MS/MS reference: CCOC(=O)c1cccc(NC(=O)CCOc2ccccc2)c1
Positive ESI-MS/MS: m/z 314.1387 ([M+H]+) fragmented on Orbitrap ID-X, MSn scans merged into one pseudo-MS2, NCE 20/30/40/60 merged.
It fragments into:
INTENSE, above 30% of base peak: [51.0229; 77.0384 [C6H5+]; 107.0489 [C7H7O+]; 138.0549 [C7H8NO2+]; 149.0595 [C9H9O2+]; 166.0861 [C9H12NO2+]; 268.0969 [C16H14NO3+]]
MODERATE, 5-30%: [95.0490 [C6H7O+]]
